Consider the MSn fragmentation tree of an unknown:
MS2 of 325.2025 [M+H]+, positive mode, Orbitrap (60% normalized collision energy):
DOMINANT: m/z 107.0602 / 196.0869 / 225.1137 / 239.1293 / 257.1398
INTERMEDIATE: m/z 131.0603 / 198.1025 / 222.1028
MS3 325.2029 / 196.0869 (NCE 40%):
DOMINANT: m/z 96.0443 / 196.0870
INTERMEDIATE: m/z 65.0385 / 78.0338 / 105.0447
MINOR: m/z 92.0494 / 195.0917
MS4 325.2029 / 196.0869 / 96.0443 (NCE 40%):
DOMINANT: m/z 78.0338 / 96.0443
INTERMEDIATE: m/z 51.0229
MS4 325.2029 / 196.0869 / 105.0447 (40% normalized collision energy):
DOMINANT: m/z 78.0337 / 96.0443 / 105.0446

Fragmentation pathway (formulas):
C19H25N4O+, minus C7H15NO gives C12H10N3+
Formula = C19H24N4O
Smiles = CC(C)C1CN(c2nc(-c3ccccn3)nc3c2CCC3)CCO1
